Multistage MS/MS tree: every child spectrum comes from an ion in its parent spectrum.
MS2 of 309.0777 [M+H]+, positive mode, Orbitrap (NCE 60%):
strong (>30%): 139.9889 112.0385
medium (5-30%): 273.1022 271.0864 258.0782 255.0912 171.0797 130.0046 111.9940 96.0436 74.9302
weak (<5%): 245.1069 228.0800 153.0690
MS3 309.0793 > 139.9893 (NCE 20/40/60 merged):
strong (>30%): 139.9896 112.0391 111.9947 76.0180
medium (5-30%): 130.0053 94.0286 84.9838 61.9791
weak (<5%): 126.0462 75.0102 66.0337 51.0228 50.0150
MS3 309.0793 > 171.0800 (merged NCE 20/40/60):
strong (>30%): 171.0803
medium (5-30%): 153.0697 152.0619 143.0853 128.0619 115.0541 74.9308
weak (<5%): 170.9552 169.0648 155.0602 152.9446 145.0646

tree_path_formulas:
C18H14ClN2O+ -(C12H11N)-> C6H3ClNO+
1. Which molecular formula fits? C18H13ClN2O
2. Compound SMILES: O=C(Nc1ccc2c3c(cccc13)CC2)c1cccnc1Cl
